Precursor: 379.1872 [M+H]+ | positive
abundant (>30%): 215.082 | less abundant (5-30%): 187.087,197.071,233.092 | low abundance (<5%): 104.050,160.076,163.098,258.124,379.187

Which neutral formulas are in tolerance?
C15H23ClN10 (+0.9 ppm), C25H24F2O (+1.1 ppm), C20H22N6O2 (-1.3 ppm), C14H27ClF4N4O (-2.7 ppm), C25H27FS (-4.8 ppm); 45 CHNOPSFCl formulas within 5 ppm
Molecular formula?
C20H22N6O2
Precursor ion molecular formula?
C20H23N6O2+
Compute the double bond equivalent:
13
2D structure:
CCOc1cn(-c2ccccc2)nc1C(=O)N1CCN(c2ncccn2)CC1
Instrument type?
Orbitrap ID-X
Which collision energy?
NCE 30%
